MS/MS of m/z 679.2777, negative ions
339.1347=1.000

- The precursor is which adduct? [2M-H]-
- Formula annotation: C19H20N2O4
- Determine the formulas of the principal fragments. 339.1347 C19H19N2O4-
- rdbe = 11
- Instrument: Bruker timsTOF Pro 2
- Collision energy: 40 eV
- CCS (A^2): 246.0
